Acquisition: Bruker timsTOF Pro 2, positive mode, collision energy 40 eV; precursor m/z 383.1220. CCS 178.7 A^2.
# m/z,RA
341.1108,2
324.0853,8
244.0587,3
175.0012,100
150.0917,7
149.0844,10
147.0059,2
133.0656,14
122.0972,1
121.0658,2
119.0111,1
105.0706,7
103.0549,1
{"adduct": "[M+H]+", "fragments": "324.0853 C16H13F3NO3+, 175.0012 C7H2F3O2+, 150.0917 C9H12NO+", "formula": "C18H17F3N2O4", "smiles": "CC(=O)NCc1ccc(C2CCCN2C(=O)c2cc(F)c(F)c(O)c2F)o1"}
